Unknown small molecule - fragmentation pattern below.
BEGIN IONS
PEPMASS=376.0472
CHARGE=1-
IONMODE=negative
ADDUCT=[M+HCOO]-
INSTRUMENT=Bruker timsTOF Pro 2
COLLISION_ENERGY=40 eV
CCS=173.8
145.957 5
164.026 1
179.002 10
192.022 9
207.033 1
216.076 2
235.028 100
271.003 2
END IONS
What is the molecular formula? C13H15Cl2N3O3
Candidate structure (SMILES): NC(=O)CC1(O)CCCN(C(=O)c2c(Cl)cncc2Cl)C1
